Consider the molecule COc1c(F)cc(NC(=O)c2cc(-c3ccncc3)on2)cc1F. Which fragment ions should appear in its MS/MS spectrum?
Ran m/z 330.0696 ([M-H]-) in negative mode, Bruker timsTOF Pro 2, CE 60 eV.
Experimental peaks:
strong (>30%): 65.9978 145.0396
medium (5-30%): 78.0344 103.0266
weak (<5%): 103.0307
CCS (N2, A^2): 195.2
